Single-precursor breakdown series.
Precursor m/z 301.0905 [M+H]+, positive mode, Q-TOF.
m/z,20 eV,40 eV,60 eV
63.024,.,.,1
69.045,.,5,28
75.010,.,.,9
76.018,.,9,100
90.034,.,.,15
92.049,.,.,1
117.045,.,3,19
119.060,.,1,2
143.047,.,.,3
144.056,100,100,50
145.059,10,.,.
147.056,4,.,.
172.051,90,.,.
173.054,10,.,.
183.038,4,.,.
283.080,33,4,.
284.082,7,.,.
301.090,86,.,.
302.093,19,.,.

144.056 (C8H6N3+) rules the low-energy spectrum, and 76.018 (C5H2N+) rules the high-energy one.
Determine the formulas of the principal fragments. 283.080 C15H9F2N4+; 172.051 C9H6N3O+; 144.056 C8H6N3+; 90.034 C6H4N+; 76.018 C5H2N+; 69.045 C3H5N2+. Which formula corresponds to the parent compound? C15H10F2N4O. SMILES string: O=C(Nc1ccc(F)cc1F)c1cc(-n2cccn2)ccn1.
